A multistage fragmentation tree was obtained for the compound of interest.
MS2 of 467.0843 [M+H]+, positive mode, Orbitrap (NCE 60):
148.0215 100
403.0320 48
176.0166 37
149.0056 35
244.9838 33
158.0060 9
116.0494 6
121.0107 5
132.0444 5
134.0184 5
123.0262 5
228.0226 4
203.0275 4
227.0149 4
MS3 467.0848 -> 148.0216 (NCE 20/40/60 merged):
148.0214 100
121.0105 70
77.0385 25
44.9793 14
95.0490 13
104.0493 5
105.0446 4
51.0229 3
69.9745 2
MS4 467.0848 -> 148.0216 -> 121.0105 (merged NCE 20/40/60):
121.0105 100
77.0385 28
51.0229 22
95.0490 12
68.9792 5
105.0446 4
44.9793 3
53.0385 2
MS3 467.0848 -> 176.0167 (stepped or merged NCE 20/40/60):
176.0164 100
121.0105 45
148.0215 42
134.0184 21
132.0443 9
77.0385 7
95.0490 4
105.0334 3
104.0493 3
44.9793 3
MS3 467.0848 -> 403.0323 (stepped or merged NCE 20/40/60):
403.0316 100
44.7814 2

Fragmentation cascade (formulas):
C22H19N4O4S2+ -(C2H8O2)-> C20H11N4O2S2+
Q: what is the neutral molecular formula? C22H18N4O4S2. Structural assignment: COC(=O)Nc1sc(-c2nc(-c3ccccc3)c(NC(=O)OC)s2)nc1-c1ccccc1.
